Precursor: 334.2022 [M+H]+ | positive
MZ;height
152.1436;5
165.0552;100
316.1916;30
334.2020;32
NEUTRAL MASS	333.1940
FORMULA	C19H27NO4
GROUPS	amide; alcohol; methoxy; benzene ring; pyrrolidine
SMILES	COc1cccc(OC)c1C(=O)N1CCCC1C1CCCCC1O
INSTRUMENT	Bruker timsTOF Pro 2
COLLISION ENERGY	20 eV
CCS	174.9
